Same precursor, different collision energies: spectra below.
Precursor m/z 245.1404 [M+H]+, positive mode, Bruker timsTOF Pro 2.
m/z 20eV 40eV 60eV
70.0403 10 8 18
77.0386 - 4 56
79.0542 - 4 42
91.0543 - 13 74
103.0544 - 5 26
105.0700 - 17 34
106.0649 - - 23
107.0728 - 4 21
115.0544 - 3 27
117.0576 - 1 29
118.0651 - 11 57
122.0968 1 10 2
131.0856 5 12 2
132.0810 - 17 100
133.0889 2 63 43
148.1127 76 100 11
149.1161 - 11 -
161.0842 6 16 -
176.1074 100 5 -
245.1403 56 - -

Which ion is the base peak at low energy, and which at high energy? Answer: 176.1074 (C11H14NO+) and 132.0810 (C9H10N+), respectively.
{"fragments": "176.1074 C11H14NO+; 148.1127 C10H14N+; 133.0889 C9H11N+; 132.0810 C9H10N+; 118.0651 C8H8N+; 117.0576 C8H7N+; 107.0728 C7H9N+; 106.0649 C7H8N+", "formula": "C13H16N4O", "name": "N-(3,5-dimethylphenyl)-2-(1H-1,2,4-triazol-1-yl)propanamide", "smiles": "Cc1cc(C)cc(NC(=O)C(C)n2cncn2)c1"}
